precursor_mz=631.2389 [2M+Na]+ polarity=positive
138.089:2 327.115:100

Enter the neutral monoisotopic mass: 304.1245
From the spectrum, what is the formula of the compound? C16H20N2O2S
State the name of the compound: N-[(1-benzothiophen-2-yl)methyl]-3-hydroxy-3-methylpiperidine-1-carboxamide
Structure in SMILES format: c1ccc2cc(CNC(=O)N3CCCC(C)(O)C3)sc2c1
Which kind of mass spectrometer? Bruker timsTOF Pro 2
Collision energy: 60 eV
Collision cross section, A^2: 227.1
